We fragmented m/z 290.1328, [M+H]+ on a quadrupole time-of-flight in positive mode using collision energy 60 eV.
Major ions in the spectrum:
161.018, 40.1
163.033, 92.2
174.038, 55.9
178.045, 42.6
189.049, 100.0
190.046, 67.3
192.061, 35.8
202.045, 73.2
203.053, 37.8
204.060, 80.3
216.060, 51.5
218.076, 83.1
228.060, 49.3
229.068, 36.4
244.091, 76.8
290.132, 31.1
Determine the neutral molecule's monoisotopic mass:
289.1249
State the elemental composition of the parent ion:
C15H20N3OS+
Major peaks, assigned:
244.091 C13H14N3S+, 218.076 C11H12N3S+, 204.060 C10H10N3S+, 189.049 C10H9N2S+, 163.033 C8H7N2S+
Annotate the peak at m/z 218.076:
C11H12N3S+
From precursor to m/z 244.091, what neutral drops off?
C2H6O
Candidate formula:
C15H19N3OS
Ring/double-bond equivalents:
8
Which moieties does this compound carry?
alcohol, aniline nitrogen, piperidine, thiophene, pyrimidine
Canonical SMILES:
OC1CCCN(c2ncnc3sc4c(c23)CCCC4)C1
